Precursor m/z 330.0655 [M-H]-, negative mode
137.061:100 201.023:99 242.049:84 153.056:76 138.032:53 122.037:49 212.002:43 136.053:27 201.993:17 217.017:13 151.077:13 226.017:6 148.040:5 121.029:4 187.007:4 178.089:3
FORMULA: C13H17NO7S
PRECURSOR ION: C13H16NO7S-
FRAGMENTS: 242.049 C10H12NO4S-, 201.023 C8H9O4S-, 137.061 C8H9O2-
SMILES: COc1cc(OC)cc(S(=O)(=O)N2CCOCC2C(=O)O)c1
INSTRUMENT: Bruker timsTOF Pro 2
COLLISION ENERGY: 40 eV
CCS: 237.3
